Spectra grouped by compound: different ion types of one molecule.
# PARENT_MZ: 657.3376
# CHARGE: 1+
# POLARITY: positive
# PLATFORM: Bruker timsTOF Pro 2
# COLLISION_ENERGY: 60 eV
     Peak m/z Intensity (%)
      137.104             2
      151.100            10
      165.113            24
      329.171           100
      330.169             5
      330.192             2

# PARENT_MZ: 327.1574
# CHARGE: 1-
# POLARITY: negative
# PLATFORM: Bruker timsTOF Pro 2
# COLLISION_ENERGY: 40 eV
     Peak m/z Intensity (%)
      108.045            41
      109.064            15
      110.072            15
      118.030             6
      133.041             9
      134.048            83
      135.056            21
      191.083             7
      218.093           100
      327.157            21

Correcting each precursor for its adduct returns 328.1652 from 657.3376 as [2M+H]+; 328.1647 from 327.1574 as [M-H]-.
Question: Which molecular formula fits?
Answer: C16H20N6O2
Question: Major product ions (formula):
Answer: from the [M-H]- precursor, 218.093 C11H12N3O2-; 135.056 C7H7N2O-; 133.041 C7H5N2O-; 110.072 C5H8N3-; 108.045 C6H6NO-
Question: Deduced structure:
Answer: n12c(CC)nnc1CN(CC(=O)Nc1oc(C)c(C)c1C#N)CC2
